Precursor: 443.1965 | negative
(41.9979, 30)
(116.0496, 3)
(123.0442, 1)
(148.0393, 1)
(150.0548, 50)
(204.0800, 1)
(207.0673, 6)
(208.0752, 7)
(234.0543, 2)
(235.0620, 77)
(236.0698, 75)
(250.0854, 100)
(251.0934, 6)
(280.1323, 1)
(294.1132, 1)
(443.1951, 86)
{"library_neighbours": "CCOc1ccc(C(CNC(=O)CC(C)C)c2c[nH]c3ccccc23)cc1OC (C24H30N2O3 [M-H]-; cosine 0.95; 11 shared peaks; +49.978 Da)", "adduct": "[M-H]-", "formula": "C27H28N2O4", "fragments": "251.0934 C16H13NO2-; 250.0854 C16H12NO2-; 150.0548 C8H8NO2-; 116.0496 C8H6N-; 41.9979 CNO-", "rdbe": "15", "smiles": "CCOc1ccc(C(CNC(=O)c2cccc(OC)c2)c2c[nH]c3ccccc23)cc1OC", "instrument": "Orbitrap ID-X", "collision_energy": "merged NCE 20/30/45/60"}
